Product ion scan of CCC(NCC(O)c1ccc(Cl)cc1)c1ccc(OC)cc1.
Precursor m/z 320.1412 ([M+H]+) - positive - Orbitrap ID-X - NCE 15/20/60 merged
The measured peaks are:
```text
[91.0539 10] "C7H7+"
[93.0695 2] "C7H9+"
[109.0644 3] "C7H9O+"
[121.0645 75] "C8H9O+"
[149.0962 100] "C10H13O+"
```
